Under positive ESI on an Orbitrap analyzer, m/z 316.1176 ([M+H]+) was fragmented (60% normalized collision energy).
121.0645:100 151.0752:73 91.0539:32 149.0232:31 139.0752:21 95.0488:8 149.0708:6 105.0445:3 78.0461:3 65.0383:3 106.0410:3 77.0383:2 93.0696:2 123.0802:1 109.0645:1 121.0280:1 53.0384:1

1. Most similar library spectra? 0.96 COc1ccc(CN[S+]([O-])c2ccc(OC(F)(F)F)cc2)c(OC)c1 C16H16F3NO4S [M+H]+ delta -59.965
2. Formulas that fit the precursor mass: C9H21N3O7S (+1.0 ppm), C17H17NO5 (-1.1 ppm), C11H26NO3PS2 (+3.7 ppm), C8H16F3N7OS (+4.5 ppm), C14H18FNO6 (-4.7 ppm); 24 CHNOPSFCl formulas within 5 ppm
3. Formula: C17H17NO5
4. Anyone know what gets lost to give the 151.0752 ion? C8H7NO3
5. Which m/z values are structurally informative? 121.0645 = methoxybenzyl, 91.0539 = benzyl/tropylium, 77.0383 = phenyl
6. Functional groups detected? amide; methoxy; benzene ring
7. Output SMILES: COc1ccc(CNC(=O)c2ccc3c(c2)OCO3)c(OC)c1
